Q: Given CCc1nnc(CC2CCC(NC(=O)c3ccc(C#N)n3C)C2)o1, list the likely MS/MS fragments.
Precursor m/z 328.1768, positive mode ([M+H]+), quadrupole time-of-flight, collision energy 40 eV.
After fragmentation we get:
INTENSE (30-100%): [133.0402 [C7H5N2O+]]
MODERATE (5-30%): [179.1188 [C10H15N2O+] 113.0716 [C5H9N2O+]]
FAINT (0-5%): [107.0613 [C6H7N2+] 105.0454 [C6H5N2+] 78.0347 [C5H4N+]]
